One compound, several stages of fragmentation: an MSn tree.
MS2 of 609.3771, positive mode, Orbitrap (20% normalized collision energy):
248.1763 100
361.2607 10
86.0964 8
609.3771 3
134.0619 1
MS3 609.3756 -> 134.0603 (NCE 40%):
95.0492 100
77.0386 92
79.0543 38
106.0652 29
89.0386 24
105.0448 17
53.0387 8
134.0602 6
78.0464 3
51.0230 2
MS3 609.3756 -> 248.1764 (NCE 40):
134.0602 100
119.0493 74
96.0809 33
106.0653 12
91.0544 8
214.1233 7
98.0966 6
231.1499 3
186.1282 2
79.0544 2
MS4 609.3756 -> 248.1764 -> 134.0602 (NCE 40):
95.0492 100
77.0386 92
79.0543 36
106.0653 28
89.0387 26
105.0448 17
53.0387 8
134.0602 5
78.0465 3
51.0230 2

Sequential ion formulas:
C33H49N6O5+ -(C25H41N5O4)-> C8H8NO+
C33H49N6O5+ -(C19H27N3O4)-> C14H22N3O+ -(C6H14N2)-> C8H8NO+
1. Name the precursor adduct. [M+H]+
2. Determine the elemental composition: C33H48N6O5
3. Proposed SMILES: C(=O)(NC(C(=O)NCc1cccc(C(=O)N2CCC(CN)CC2)c1)C(C)CC)C(CC1CCCCC1)NC(=O)c1ccno1
